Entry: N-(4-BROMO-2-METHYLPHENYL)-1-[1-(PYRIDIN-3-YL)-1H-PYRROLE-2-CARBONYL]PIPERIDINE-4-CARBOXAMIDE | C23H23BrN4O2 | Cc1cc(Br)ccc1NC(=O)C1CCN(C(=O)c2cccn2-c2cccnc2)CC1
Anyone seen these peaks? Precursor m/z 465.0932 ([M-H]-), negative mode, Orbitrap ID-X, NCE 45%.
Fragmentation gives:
big peaks, above 30% of base peak: 66.0341 78.9180 143.0602 183.9750 186.0656
mid-size peaks, 5-30%: 93.0448 187.0865
